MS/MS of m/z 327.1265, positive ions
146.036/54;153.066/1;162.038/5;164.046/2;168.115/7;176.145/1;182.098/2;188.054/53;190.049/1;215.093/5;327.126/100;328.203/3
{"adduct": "[M+H]+", "formula": "C17H15FN4O2", "precursor_ion": "C17H16FN4O2+", "rdbe": "12", "groups": "amide, benzene ring, pyrrolidine, aryl fluoride", "smiles": "N1(C(=O)c2cccc3nn[nH]c23)CCC(Oc2cccc(F)c2)C1", "instrument": "Bruker timsTOF Pro 2", "collision_energy": "20 eV", "ccs": "176.2"}
